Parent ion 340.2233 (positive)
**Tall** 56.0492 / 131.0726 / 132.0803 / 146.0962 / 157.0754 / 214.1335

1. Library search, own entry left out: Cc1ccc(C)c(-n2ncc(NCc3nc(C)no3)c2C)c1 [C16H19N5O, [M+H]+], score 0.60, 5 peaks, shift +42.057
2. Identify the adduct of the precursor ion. [M+H]+
3. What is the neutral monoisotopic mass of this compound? 339.2171
4. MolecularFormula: C18H25N7
5. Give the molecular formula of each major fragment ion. 214.1335 C13H16N3+
6. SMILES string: n1nnc(CNc2cnn(-c3cc(C)ccc3C)c2C)n1C(C)(C)C
7. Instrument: Orbitrap ID-X
8. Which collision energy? NCE 60
